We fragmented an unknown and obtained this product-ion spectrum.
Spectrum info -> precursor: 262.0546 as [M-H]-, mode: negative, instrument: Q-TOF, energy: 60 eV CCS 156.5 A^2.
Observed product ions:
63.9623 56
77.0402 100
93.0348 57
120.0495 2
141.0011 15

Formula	C13H13NO3S
Smiles	Cc1ccc(NS(=O)(=O)c2ccccc2)c(O)c1
